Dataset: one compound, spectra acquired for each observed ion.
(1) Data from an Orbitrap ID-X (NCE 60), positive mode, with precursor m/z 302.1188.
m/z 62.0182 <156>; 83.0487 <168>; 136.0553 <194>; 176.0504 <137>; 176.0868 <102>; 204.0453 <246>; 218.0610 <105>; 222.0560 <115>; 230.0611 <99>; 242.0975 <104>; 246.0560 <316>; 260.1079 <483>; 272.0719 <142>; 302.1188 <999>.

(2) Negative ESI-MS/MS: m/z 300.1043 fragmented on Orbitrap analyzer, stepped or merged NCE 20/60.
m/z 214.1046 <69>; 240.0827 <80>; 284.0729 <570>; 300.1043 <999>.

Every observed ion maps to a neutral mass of 301.1115 from 302.1188 as [M+H]+, 301.1116 from 300.1043 as [M-H]-.
- Provide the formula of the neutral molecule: C17H16FNO3
- What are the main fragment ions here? from the [M+H]+ precursor, 272.0719 C15H11FNO3+; 260.1079 C15H15FNO2+; 246.0560 C13H9FNO3+; 204.0453 C11H7FNO2+; 83.0487 C5H7O+
- Structure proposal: CC1(C)CC(=O)c2c(O)cc(=O)n(-c3ccc(F)cc3)c2C1
